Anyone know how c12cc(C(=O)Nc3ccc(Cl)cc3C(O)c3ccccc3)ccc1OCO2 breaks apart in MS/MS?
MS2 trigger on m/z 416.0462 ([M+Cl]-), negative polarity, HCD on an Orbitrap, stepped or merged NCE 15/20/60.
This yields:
mass <- c(380.069, 165.019, 109.029, 93.034, 91.018, 121.029, 151.990, 246.032)
I <- c(100, 47, 34, 12, 11, 9, 7, 7)
